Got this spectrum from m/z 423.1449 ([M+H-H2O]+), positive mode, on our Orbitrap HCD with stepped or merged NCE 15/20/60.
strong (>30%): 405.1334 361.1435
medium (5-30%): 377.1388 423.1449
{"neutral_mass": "440.1471", "formula": "C24H24O8", "fragments": "405.1334 C24H21O6+, 377.1388 C23H21O5+, 361.1435 C23H21O4+", "rdbe": "13", "class": "Phenylpropanoids and polyketides / Depsides and depsidones", "np_class": "Polyketides; Aromatic polyketides", "groups": "carboxylic acid; lactone; phenol; alcohol; methoxy; benzene ring", "smiles": "CC=C(C)c1cc(OC)c(C)c2c1Oc1c(CO)c(O)cc(C(C)=CC(=O)O)c1C(=O)O2", "name": "Auranticin A", "reported_from": "Pycnidiophora aurantiaca"}
